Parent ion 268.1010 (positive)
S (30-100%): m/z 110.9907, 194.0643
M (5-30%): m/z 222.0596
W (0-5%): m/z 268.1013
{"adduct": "[M+H]+", "formula": "C13H17NO3S", "fragments": "222.0596 C11H12NO2S+, 194.0643 C10H12NOS+, 110.9907 C5H3OS+", "rdbe": "6", "smiles": "CCOC(=O)C1(C)CCCN1C(=O)c1cccs1", "instrument": "Bruker timsTOF Pro 2", "collision_energy": "20 eV", "ccs": "155.3"}
